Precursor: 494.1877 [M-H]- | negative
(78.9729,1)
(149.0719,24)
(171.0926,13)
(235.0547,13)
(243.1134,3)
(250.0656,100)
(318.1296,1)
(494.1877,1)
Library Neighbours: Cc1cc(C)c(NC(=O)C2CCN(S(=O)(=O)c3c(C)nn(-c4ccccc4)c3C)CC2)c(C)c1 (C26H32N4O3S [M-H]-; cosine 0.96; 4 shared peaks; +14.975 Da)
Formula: C25H29N5O4S
Precursor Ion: C25H28N5O4S-
Smiles: c1(NC(=O)C2CCN(S(=O)(=O)c3c(C)nn(-c4ccccc4)c3C)CC2)ccc(NC(C)=O)cc1
Name: 1-[(3,5-DIMETHYL-1-PHENYL-1H-PYRAZOL-4-YL)SULFONYL]-N-(4-ACETAMIDOPHENYL)PIPERIDINE-4-CARBOXAMIDE
Instrument: Orbitrap ID-X
Collision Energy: NCE 45
